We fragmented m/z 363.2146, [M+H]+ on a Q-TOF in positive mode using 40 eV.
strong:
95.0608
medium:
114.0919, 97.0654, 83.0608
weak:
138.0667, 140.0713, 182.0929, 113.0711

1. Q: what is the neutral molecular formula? C17H26N6O3
2. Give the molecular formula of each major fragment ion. 138.0667 C6H8N3O+; 114.0919 C6H12NO+; 97.0654 C6H9O+; 95.0608 C5H7N2+; 83.0608 C4H7N2+
3. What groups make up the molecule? urea, pyrazole
4. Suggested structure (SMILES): O=C(NCc1c[nH]nc1C)NC(c1nc(C(C)C)no1)C1CCOCC1
